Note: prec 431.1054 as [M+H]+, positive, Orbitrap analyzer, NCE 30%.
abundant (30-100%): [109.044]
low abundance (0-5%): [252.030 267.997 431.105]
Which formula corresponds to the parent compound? C19H18F4N2O3S
What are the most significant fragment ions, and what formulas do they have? 109.044 C7H6F+
Groups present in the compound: lactam, sulfonamide, benzene ring, trifluoromethyl, aryl fluoride
Structural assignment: c1(CN2CC(CNS(=O)(=O)c3cccc(C(F)(F)F)c3)CC2=O)ccc(F)cc1
